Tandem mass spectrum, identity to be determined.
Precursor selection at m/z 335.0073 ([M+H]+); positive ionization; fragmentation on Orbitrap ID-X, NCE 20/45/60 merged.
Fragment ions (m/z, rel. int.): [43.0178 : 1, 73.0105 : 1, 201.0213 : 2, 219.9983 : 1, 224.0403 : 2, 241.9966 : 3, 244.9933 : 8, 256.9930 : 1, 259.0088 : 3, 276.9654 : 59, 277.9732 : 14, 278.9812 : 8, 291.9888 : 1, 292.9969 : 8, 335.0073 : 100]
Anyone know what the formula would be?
C15H11ClN2OS2
What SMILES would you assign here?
c1sc2ncnc(SCC(C)=O)c2c1-c1ccc(Cl)cc1
